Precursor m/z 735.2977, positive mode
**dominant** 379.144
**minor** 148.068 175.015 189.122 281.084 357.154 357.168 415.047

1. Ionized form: [2M+Na]+
2. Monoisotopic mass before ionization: 356.1536
3. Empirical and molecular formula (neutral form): C20H21FN2O3
4. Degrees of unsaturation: 11
5. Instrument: Bruker timsTOF Pro 2
6. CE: stepped 20/40/60 eV
7. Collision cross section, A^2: 252.5
